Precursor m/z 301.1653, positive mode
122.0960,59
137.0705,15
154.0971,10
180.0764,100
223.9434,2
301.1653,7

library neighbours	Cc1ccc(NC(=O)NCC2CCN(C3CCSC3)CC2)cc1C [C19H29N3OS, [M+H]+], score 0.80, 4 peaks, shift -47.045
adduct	[M+H]+
formula	C16H20N4O2
smiles	Cc1ccc(NC(=O)NCCCn2ncccc2=O)c(C)c1
instrument	Orbitrap ID-X
collision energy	NCE 15
